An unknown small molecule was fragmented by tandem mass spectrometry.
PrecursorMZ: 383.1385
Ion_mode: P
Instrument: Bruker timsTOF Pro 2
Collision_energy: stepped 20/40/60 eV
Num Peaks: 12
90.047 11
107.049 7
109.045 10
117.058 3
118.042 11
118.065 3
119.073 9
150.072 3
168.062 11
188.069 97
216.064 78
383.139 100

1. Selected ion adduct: [M+H]+
2. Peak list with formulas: 216.064 C10H9F3NO+, 188.069 C9H9F3N+, 168.062 C9H8F2N+, 119.073 C8H9N+, 118.042 C8H6O+, 109.045 C7H6F+, 107.049 C7H7O+, 90.047 C7H6+
3. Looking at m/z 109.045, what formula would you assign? C7H6F+
4. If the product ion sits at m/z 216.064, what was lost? C9H10FNO
5. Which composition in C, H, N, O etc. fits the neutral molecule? C19H18F4N2O2
6. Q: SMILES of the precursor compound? CN(Cc1ccc(C(=O)NCC(F)(F)F)cc1)C(=O)Cc1ccccc1F
7. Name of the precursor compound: 4-{[2-(2-fluorophenyl)-N-methylacetamido]methyl}-N-(2,2,2-trifluoroethyl)benzamide
